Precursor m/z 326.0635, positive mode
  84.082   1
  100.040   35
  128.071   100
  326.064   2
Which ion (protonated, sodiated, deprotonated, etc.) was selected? [M+H]+
Monoisotopic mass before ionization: 325.0555
Neutral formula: C13H15N3O3S2
Calculated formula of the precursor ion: C13H16N3O3S2+
Which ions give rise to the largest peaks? 128.071 C6H10NO2+; 100.040 C4H6NO2+
Key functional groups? carbamate; thioether; thiophene
Top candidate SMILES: Cc1ccsc1-c1nnc(SCCCN2CCOC2=O)o1
Annotated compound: 3-(3-{[5-(3-methylthiophen-2-yl)-1,3,4-oxadiazol-2-yl]sulfanyl}propyl)-1,3-oxazolidin-2-one
Which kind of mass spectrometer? Bruker timsTOF Pro 2
CE: stepped 20/40/60 eV
Collision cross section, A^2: 174.4
